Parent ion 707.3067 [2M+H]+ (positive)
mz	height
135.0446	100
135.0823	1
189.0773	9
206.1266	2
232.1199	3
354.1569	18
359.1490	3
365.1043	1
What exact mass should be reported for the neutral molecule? 353.1488
Give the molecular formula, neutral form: C18H19N5O3
Formula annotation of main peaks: 354.1569 C18H20N5O3+, 189.0773 C9H9N4O+, 135.0446 C8H7O2+
Key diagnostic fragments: 135.0446 = methylenedioxybenzyl or methoxybenzoyl
Compound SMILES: CN(Cc1ccc2c(c1)OCO2)C(=O)c1cn(C)nc1-c1cnn(C)c1
Compound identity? N-[(1,3-dioxaindan-5-yl)methyl]-N,1,1'-trimethyl-1H,1'H-[3,4'-bipyrazole]-4-carboxamide
Instrument: Bruker timsTOF Pro 2
Energy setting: 60 eV
CCS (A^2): 261.3
